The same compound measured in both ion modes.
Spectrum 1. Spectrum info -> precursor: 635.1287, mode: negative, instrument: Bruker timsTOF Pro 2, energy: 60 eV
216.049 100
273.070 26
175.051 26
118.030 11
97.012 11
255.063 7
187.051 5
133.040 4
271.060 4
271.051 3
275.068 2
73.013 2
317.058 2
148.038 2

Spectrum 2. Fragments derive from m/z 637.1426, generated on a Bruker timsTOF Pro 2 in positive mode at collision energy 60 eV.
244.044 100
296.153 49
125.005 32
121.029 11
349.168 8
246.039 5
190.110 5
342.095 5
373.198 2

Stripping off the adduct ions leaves 318.0680 from 635.1287 as [2M-H]-, 318.0677 from 637.1426 as [2M+H]+.
Question: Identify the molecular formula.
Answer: C15H14N2O4S
Question: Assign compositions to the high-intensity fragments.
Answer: from the [2M+H]+ precursor, 244.044 C13H10NO2S+; 125.005 C6H5OS+
Question: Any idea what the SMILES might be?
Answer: Cc1csc(C(=O)Nc2ccc(C(=O)NCC(=O)O)cc2)c1
